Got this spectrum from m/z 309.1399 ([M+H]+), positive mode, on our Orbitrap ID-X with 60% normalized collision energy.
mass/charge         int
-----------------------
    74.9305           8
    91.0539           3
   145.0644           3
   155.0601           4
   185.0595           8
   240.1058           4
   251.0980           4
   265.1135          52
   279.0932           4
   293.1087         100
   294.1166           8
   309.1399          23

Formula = C19H17FN2O
Smiles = COc1cccc(N2CCc3c(C)nc4c(F)cccc4c32)c1
